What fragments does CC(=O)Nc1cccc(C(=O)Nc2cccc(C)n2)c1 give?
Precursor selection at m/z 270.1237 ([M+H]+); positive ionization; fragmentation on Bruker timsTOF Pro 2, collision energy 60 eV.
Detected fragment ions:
|M/Z|Int.|annotation|
|:---|:---|:---|
|65.039|0.02||
|77.039|0.14|C6H5+|
|79.055|0.15|C6H7+|
|92.050|1.00|C6H6N+|
|93.034|0.06||
|102.034|0.08|C7H4N+|
|106.066|0.14|C7H8N+|
|110.060|0.02||
|116.050|0.03|C8H6N+|
|134.061|0.24|C8H8NO+|
|162.055|0.03|C9H8NO2+|
CCS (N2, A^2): 163.5
